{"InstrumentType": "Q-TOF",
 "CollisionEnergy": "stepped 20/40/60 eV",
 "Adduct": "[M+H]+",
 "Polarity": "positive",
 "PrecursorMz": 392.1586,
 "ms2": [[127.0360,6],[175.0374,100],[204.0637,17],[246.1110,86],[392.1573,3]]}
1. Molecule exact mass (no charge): 391.1508
2. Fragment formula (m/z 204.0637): C9H9F3NO+
3. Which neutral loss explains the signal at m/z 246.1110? C8H6N2O
4. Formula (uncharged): C20H20F3N3O2
5. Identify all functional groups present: phenol; tertiary amine; benzene ring; trifluoromethyl
6. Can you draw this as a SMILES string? CC(C)N(Cc1cc(O)cc(C(F)(F)F)c1)Cc1nnc(-c2ccccc2)o1
